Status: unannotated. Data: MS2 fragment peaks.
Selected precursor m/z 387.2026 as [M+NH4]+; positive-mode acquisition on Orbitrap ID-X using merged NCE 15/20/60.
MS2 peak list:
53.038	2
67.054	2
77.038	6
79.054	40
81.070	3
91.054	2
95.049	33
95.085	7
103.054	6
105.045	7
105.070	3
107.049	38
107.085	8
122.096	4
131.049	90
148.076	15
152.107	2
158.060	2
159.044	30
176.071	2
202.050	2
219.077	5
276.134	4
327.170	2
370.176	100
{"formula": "C20H23N3O4", "smiles": "c12ccccc1OCCC21NC(=O)N(CCCC2(C#N)CCOCC2)C1=O"}
